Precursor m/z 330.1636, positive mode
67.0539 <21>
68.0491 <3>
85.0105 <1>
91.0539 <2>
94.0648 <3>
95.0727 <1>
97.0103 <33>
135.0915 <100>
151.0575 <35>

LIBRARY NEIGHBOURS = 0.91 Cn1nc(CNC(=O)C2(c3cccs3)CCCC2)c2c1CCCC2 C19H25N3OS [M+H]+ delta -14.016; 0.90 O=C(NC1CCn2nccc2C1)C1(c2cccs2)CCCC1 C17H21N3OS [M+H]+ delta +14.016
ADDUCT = [M+H]+
NEUTRAL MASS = 329.1562
FORMULA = C18H23N3OS
PRECURSOR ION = C18H24N3OS+
FRAGMENTS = 151.0575 C9H11S+, 135.0915 C8H11N2+, 97.0103 C5H5S+
GROUPS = amide, thiophene, pyrazole
SMILES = Cn1nc(CNC(=O)C2(c3cccs3)CCCC2)cc1C1CC1
INSTRUMENT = Orbitrap ID-X
COLLISION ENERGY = 60% (normalized)
